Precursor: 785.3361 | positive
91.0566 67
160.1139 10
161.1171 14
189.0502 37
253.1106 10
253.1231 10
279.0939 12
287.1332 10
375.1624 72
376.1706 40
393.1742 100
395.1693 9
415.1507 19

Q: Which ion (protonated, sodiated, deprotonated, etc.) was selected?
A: [2M+H]+
Q: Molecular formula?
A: C22H21FN4O2
Q: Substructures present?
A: amide, lactam, benzene ring, pyrazole, aryl fluoride
Q: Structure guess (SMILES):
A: O=C(NC1CCCN(Cc2ccccc2)C1=O)c1ccn(-c2ccccc2F)n1
Q: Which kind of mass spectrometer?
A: Bruker timsTOF Pro 2
Q: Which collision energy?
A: 60 eV
Q: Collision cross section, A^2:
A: 260.0
